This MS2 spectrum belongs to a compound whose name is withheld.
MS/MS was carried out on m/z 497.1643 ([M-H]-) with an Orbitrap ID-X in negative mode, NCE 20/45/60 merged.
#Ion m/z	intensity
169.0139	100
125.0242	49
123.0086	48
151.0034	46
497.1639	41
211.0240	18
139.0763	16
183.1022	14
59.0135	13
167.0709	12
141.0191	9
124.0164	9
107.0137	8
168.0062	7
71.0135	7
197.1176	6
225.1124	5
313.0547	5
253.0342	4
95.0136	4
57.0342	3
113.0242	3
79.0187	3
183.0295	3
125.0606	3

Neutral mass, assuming [M-H]-: 497.1643 + 1.0073 = 498.1716 Da.
Candidate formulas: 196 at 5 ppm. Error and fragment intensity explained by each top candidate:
C16H26F3N8O5P 0.0 ppm, 100%
C25H24F2N4O5 +0.2 ppm, 100%
C21H29F3O10 +0.6 ppm, 100%
C23H30O12 -4.3 ppm, 100%
Fragment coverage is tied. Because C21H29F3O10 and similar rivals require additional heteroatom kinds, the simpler C23H30O12 is chosen (-4.3 ppm; RDBE 9).
Subformula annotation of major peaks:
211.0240 C9H7O6-, loss of C14H22O6
183.1022 C10H15O3-, loss of C13H14O9
169.0139 C7H5O5-, loss of C16H24O7; gallate
167.0709 C9H11O3-, loss of C14H18O9
151.0034 C7H3O4-, loss of C16H26O8
139.0763 C8H11O2-, loss of C15H18O10
125.0242 C6H5O3-, loss of C17H24O9
123.0086 C6H3O3-, loss of C17H26O9
59.0135 C2H3O2-, loss of C21H26O10; acetate or sugar cross-ring ion
How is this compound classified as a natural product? Shikimates and Phenylpropanoids > Phenolic acids (C6-C1) > Gallotannins
Match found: C23H30O12 / C1(Oc2c(O)cc(C(=O)O)cc2O)OC(COC(=O)C2=CCC(C(C)(C)O)CC2)C(O)C(O)C1O
